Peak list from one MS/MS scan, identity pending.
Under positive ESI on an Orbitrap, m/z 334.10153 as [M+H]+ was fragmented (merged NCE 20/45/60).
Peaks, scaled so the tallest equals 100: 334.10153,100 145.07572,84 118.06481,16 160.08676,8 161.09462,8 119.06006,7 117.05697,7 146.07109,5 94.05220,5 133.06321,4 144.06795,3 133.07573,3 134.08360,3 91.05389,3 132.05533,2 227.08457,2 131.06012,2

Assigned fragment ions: 161.09462 C9H11N3+, 160.08676 C9H10N3+, 145.07572 C9H9N2+, 119.06006 C7H7N2+, 118.06481 C8H8N+. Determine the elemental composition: C16H16FN3O2S. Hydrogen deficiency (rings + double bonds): 10. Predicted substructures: sulfonamide, benzene ring, pyrrolidine, pyrimidine, aryl fluoride. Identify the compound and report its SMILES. Cc1cc(S(=O)(=O)N2C3CCC2c2cncnc2C3)ccc1F. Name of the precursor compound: (5R,8S)-10-((4-fluoro-3-methylphenyl)sulfonyl)-6,7,8,9-tetrahydro-5H-5,8-epiminocyclohepta[d]pyrimidine.
